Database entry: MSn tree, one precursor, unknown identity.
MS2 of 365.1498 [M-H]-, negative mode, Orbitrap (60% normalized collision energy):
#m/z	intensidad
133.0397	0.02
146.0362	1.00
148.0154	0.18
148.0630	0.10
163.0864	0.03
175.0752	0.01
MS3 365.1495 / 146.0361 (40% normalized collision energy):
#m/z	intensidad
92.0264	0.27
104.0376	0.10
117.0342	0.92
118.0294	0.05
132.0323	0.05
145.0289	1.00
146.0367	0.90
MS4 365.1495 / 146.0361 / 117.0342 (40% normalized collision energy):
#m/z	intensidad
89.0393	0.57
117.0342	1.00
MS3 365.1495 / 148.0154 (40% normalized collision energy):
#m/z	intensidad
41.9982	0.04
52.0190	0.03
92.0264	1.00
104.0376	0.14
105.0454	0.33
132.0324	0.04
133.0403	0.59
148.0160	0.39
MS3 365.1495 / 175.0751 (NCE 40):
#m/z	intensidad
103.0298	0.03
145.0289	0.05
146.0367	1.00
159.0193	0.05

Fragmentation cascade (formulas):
C21H21N2O4-, minus C10H10N2O2 gives C11H11O2-
Q: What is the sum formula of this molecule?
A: C21H22N2O4
Q: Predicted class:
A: Benzene and substituted derivatives / Anilides
Q: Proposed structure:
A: CCOc1ccc2oc(C)c(C(=O)Nc3ccc(N(C)C(C)=O)cc3)c2c1
Q: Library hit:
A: 5-ETHOXY-2-METHYL-N-[4-(N-METHYLACETAMIDO)PHENYL]-1-BENZOFURAN-3-CARBOXAMIDE
